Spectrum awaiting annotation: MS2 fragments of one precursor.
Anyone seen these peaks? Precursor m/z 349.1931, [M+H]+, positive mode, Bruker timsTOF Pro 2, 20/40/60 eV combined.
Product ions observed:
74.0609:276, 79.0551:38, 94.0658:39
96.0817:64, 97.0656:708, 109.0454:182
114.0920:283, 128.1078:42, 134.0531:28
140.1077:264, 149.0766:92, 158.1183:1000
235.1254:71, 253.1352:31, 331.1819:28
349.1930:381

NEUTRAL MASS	348.1849
PRECURSOR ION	C19H26FN2O3+
FRAGMENTS	235.1254 C13H16FN2O+; 158.1183 C8H16NO2+; 149.0766 C10H10F+; 140.1077 C8H14NO+; 114.0920 C6H12NO+; 109.0454 C7H6F+; 97.0656 C6H9O+; 74.0609 C3H8NO+
DIAGNOSTIC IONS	109.0454 = fluorobenzyl
FORMULA	C19H25FN2O3
RDBE	8
GROUPS	urea; benzene ring; morpholine; aryl fluoride
SMILES	C1COC2(CCOC2C)CN1C(=O)NC1CC(c2cccc(F)c2)C1
